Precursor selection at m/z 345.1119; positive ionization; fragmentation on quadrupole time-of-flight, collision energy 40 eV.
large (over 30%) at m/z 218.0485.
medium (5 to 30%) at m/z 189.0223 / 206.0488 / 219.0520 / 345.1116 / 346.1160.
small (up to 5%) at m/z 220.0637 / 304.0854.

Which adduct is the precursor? [M+H]+. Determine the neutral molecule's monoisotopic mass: 344.1040. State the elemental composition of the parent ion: C17H18ClN4O2+. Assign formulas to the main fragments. 304.0854 C15H15ClN3O2+, 218.0485 C11H9ClN3+, 206.0488 C10H9ClN3+, 189.0223 C10H6ClN2+. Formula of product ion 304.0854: C15H15ClN3O2+. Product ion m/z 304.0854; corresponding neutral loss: C2H3N. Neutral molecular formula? C17H17ClN4O2. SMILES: O=C1NCC(O)CC12CN(c1ccnc(-c3cccc(Cl)c3)n1)C2.
